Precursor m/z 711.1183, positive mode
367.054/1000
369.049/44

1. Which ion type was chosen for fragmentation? [2M+Na]+
2. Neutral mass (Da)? 344.0642
3. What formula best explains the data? C14H14F2N2O4S
4. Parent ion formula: C28H28F4N4NaO8S2+
5. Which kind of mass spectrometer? Bruker timsTOF Pro 2
6. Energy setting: 20 eV
7. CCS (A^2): 256.0
